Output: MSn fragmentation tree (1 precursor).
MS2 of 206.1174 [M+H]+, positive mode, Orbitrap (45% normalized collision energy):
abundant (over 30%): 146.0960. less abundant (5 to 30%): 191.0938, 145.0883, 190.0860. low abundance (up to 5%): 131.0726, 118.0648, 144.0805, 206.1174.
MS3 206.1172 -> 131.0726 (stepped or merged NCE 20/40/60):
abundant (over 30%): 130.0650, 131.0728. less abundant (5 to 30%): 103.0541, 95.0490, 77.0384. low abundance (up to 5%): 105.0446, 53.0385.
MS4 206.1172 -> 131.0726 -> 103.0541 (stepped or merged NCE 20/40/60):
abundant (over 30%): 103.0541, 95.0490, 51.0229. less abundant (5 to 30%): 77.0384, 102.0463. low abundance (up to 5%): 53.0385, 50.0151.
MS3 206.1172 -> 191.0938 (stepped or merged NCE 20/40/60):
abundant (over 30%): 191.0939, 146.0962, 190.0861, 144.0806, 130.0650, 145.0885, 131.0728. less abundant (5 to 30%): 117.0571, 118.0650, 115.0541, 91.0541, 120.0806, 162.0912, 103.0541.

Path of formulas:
C12H16NO2+ -(C3H7O2)-> C9H9N+ -(CH2N)-> C8H7+
C12H16NO2+ -(CH3)-> C11H13NO2+
formula: C12H15NO2
smiles: CN(C)c1ccc(C2(C(=O)O)CC2)cc1
